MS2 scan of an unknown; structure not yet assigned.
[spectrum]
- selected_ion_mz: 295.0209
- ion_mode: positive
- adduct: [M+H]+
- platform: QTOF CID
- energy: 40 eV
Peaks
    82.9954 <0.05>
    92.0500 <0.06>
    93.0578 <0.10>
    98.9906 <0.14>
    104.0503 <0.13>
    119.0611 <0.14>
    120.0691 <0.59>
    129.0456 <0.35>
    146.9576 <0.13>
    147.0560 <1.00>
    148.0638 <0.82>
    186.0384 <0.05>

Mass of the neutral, [M+H]+ basis: 295.0209 - 1.0073 = 294.0136 Da
Of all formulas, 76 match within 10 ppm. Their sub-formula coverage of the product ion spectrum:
C10H10ClF2N2O2P -0.1 ppm, 95%
C12H10N2O3S2 +1.2 ppm, 100%
C9H11FN2O4S2 -2.7 ppm, 90%
C7H11ClN6OS2 +4.1 ppm, 89%
C9H8F2N2O5S +4.8 ppm, 100%
Tied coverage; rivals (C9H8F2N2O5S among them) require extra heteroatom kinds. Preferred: C12H10N2O3S2, +1.2 ppm, RDBE 9.
Fragment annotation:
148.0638 C8H8N2O+, loss of C4H3O2S2
147.0560 C8H7N2O+, loss of C4H4O2S2
129.0456 C8H5N2+, loss of C4H6O3S2
120.0691 C7H8N2+, loss of C5H3O3S2
119.0611 C7H7N2+, loss of C5H4O3S2
Match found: C12H10N2O3S2 / c1(S(=O)(=O)Nc2cccc3c2C(=O)NC3)cccs1
